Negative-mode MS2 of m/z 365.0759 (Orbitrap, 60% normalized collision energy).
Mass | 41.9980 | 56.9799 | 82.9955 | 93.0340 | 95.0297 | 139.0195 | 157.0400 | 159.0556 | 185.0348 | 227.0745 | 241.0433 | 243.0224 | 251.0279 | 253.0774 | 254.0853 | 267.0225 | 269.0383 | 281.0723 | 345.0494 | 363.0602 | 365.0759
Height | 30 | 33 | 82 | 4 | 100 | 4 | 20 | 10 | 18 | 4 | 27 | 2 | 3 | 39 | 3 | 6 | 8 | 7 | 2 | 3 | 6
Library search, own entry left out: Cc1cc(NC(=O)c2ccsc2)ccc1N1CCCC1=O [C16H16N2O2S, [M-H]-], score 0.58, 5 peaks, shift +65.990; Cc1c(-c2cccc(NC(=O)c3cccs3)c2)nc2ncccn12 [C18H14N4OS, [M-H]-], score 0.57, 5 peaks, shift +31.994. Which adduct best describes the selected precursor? [M-H]-. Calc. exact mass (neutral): 366.0838. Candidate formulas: C20H15FN2O2S (-1.8 ppm), C12H17ClF2N6OS (-2.6 ppm), C13H20F5O2PS (-2.7 ppm), C13H20FN2O5PS (+4.7 ppm); 77 CHNOPSFCl formulas within 5 ppm. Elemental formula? C20H15FN2O2S. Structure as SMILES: O=C(Nc1ccc2c(c1)N(C(=O)c1cccs1)CC2)c1ccc(F)cc1.
